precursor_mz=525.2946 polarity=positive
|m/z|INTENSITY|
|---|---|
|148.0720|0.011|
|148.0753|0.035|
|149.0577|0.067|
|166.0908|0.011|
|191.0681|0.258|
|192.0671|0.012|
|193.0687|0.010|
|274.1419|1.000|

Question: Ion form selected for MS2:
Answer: [2M+Na]+
Question: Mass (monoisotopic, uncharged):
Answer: 251.1521
Question: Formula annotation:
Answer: C14H21NO3
Question: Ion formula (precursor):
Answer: C28H42N2NaO6+
Question: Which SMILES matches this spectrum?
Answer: O=C(O)CC1CCCCN1C(=O)CC1C=CCC1
Question: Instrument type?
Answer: Bruker timsTOF Pro 2
Question: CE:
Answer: 40 eV
Question: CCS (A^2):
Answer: 225.7
